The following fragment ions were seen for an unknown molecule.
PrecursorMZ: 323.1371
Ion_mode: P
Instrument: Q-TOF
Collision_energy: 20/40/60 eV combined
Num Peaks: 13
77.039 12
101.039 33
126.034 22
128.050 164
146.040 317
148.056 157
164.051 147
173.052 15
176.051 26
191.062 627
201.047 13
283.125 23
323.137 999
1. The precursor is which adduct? [M+H]+
2. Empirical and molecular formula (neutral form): C17H17F3N2O
3. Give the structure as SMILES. O=C(NC1(C(F)F)CCCCC1)c1cnc2c(F)cccc2c1
